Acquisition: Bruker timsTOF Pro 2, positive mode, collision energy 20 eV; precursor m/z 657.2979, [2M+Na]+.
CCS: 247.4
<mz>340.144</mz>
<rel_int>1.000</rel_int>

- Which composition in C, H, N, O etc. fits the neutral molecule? C17H20FN3O2
- Index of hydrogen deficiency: 9
